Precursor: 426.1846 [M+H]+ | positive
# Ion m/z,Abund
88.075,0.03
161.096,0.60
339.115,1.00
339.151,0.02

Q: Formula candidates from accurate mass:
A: C23H27N3O3S (0.0 ppm), C14H29FN7O3PS (-0.2 ppm), C16H27N9OS2 (-1.6 ppm), C16H33ClN5O2PS (-1.9 ppm), C12H29F2N5O7S (+4.1 ppm); 71 CHNOPSFCl formulas within 5 ppm
Q: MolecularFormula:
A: C23H27N3O3S
Q: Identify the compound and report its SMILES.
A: CC(C)(C)c1ccc(C(=O)NC(=S)Nc2ccccc2C(=O)N2CCOCC2)cc1
Q: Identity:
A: 4-tert-butyl-N-{[2-(morpholin-4-ylcarbonyl)phenyl]carbamothioyl}benzamide
Q: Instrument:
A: Orbitrap ID-X
Q: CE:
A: NCE 20
